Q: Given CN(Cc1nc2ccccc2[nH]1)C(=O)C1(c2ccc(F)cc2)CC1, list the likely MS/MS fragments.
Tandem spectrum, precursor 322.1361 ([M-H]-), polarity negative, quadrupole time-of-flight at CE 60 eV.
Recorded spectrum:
130.0532 100
95.0311 56
135.0600 42
117.0448 22
130.0569 19
133.0446 15
142.0434 6
160.0870 6
CCS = 179.8
